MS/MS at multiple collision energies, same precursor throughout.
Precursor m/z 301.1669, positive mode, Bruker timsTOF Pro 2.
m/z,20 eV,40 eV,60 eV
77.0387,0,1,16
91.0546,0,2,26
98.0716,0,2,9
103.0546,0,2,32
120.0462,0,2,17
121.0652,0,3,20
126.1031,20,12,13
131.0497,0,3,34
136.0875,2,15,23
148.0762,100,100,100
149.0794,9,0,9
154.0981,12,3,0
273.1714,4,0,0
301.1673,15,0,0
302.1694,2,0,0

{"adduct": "[M+H]+", "fragments": "154.0981 C7H12N3O+; 148.0762 C9H10NO+; 136.0875 C7H10N3+; 131.0497 C9H7O+; 126.1031 C6H12N3+; 121.0652 C8H9O+; 120.0462 C7H6NO+; 103.0546 C8H7+", "formula": "C16H20N4O2", "smiles": "CCc1cc(NC(=O)C2NCCOc3ccccc32)nn1C"}
